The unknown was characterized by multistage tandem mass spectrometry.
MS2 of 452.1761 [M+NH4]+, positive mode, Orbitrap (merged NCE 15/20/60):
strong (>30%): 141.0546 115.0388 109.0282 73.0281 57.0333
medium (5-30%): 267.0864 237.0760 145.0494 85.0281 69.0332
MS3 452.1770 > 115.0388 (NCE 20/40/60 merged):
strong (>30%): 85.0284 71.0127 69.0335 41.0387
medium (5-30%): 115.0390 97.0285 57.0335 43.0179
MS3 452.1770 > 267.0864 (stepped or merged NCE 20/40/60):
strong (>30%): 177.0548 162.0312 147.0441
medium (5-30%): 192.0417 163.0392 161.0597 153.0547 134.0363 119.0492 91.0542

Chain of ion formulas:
C18H30NO12+ -(C13H23NO9)-> C5H7O3+
C18H30NO12+ -(C5H15NO6)-> C13H15O6+
- Formula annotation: C18H26O12
- Chemical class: Carbohydrates and carbohydrate conjugates
- SMILES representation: O1CC(O)C(O)C(O)C1OCC1OC(Oc2ccc(O)c(OC)c2)C(O)C(O)C1O
- Compound: 2-(4-Hydroxy-3-methoxyphenoxy)-6-[(3,4,5-trihydroxyoxan-2-yl)oxymethyl]oxane-3,4,5-triol
- Taxa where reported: Atractylodes lancea, Atractylodes japonica
